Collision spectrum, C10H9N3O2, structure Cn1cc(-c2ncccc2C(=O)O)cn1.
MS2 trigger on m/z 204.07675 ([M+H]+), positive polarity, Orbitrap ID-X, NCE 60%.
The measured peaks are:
    104.04920	100
    90.03351	83 [C6H4N+]
    131.06019	75
    117.04448	51
    143.04772	47 [C8H5N3+]
    158.07119	45 [C9H8N3+]
    135.05512	32
    108.04414	29 [C6H6NO+]
